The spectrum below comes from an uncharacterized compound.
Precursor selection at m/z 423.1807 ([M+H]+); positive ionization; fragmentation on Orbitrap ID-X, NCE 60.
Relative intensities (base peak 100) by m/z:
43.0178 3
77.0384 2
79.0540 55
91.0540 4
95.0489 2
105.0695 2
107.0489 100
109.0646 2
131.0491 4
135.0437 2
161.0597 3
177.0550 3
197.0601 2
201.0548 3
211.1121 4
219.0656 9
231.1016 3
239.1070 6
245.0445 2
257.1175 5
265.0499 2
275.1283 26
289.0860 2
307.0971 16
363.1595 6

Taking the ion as [M+H]+, the neutral mass is 423.1807 - 1.0073 = 422.1734 Da.
5 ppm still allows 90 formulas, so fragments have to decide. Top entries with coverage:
C18H26N6O4S -0.5 ppm, 98%
C16H28FN4O6P +0.9 ppm, 94%
C16H20F2N10O2 -1.1 ppm, 94%
C25H26O6 +1.1 ppm, 99%
C23H28F2O3S +1.7 ppm, 99%
Candidate C25H26O6 preferred (+1.1 ppm, RDBE 13); candidates such as C23H28F2O3S achieve the same coverage only with more heteroatom kinds.
The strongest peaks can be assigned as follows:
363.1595 C23H23O4+, loss of acetic acid (C2H4O2)
307.0971 C19H15O4+, loss of C6H12O2
275.1283 C16H19O4+, loss of C9H8O2
219.0656 C12H11O4+, loss of C13H16O2
79.0540 C6H7+, loss of C19H20O6
Fragments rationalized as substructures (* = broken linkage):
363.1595 *C(c1ccccc1)c1c2c(c(O)c3c1OC(C)C(C)C3=O)C=CC(C)(C)O2
275.1283 *c1c2c(c(O)c3c1OC(C)C(C)C3=O)C=CC(C)(C)O2
79.0540 *c1ccccc1
Name: 3-[(7S,8S)-5-hydroxy-2,2,7,8-tetramethyl-6-oxo-7,8-dihydropyrano[3,2-g]chromen-10-yl]-3-phenylpropanoic acid; Formula: C25H26O6; SMILES: CC1Oc2c(c(O)c3c(c2C(CC(=O)O)c2ccccc2)OC(C)(C)C=C3)C(=O)C1C
NP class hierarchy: Shikimates and Phenylpropanoids > Coumarins > Pyranocoumarins
Which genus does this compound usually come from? Calophyllum
